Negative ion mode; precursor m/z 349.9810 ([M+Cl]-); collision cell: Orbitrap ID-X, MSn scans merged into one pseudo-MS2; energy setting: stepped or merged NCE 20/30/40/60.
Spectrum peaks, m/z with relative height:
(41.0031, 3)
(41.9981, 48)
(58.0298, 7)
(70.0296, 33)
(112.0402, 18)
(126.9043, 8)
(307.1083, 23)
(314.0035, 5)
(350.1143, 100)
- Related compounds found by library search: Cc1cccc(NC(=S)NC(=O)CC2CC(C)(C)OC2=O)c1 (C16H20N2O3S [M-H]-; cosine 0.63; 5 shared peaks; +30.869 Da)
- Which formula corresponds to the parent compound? C12H14INO
- What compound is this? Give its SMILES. C1CCCC1C(=O)Nc1ccc(I)cc1
- State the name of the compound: N-(4-iodophenyl)cyclopentanecarboxamide
